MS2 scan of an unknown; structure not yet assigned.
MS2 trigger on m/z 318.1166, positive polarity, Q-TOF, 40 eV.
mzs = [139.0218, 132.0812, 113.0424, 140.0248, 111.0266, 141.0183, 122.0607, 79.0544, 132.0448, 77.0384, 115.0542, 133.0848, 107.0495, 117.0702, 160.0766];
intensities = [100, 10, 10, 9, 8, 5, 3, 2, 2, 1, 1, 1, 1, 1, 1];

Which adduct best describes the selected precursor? [M+H]+. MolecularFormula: C17H19NO3S. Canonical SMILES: Cc1scc(C(=O)Nc2ccc(CC(C)C(=O)O)cc2)c1C.
